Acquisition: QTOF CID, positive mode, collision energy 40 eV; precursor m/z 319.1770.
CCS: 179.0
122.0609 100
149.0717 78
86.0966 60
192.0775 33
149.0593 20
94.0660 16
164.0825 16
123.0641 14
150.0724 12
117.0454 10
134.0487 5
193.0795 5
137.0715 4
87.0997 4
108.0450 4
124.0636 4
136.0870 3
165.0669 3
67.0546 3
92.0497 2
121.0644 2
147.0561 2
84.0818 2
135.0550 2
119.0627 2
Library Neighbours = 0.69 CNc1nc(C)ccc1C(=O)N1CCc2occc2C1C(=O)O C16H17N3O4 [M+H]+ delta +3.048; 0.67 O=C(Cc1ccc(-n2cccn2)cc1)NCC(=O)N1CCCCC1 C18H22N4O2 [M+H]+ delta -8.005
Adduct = [M+H]+
Formula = C16H22N4O3
Smiles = COc1ccc(Cc2noc(C(CC(C)C)NC(C)=O)n2)cn1
Name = N-[(1S)-1-{3-[(6-methoxypyridin-3-yl)methyl]-1,2,4-oxadiazol-5-yl}-3-methylbutyl]acetamide
